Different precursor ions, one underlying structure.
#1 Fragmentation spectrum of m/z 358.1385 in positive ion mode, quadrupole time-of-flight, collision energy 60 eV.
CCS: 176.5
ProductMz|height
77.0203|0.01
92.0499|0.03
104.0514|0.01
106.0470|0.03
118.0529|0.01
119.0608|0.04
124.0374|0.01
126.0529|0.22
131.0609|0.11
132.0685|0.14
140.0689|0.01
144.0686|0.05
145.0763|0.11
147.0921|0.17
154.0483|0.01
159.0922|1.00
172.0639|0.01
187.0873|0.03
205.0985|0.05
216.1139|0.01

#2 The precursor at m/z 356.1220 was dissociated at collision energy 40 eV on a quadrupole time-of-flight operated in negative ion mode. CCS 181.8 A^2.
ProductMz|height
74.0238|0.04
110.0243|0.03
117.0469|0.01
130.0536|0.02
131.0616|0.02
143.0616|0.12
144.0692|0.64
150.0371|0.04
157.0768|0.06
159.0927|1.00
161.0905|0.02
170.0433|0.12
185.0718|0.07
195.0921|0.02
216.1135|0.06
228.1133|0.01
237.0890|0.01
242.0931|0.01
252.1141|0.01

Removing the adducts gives 357.1312 from 358.1385 as [M+H]+, 357.1293 from 356.1220 as [M-H]-.
Question: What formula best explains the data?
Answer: C16H18F3N3O3
Question: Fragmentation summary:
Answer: from the [M-H]- precursor, 185.0718 C11H9N2O-; 170.0433 C5H7F3NO2-; 159.0927 C10H11N2-; 144.0692 C9H8N2-; 143.0616 C9H7N2-
Question: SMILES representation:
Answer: CCc1nc2ccccc2n1CC(=O)N(CCC(F)(F)F)CC(=O)O
